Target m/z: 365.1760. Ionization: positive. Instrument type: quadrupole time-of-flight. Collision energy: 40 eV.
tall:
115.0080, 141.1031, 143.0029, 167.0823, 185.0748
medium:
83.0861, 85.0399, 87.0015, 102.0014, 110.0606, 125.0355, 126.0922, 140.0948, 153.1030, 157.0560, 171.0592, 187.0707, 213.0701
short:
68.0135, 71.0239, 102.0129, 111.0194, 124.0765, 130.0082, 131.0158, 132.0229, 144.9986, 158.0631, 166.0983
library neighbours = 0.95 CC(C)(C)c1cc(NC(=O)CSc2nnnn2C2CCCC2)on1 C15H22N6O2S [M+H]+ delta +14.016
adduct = [M+H]+
formula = C16H24N6O2S
fragments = 185.0748 C8H13N2OS+; 167.0823 C8H11N2O2+; 143.0029 C3H3N4OS+; 141.1031 C7H13N2O+; 115.0080 C2H3N4S+
smiles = CC(C)(C)c1cc(NC(=O)CSc2nnnn2C2CCCCC2)on1
